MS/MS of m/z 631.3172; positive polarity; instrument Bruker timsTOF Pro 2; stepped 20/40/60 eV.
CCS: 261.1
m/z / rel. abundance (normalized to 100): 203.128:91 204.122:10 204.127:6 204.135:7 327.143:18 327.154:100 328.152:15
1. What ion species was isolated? [2M+Na]+
2. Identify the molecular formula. C14H20N6O2
3. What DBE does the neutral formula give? 8
4. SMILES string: Cc1cc(NC(=O)N2CCN(C)C(c3nccn3C)C2)no1
5. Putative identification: 4-methyl-N-(5-methyl-1,2-oxazol-3-yl)-3-(1-methyl-1H-imidazol-2-yl)piperazine-1-carboxamide
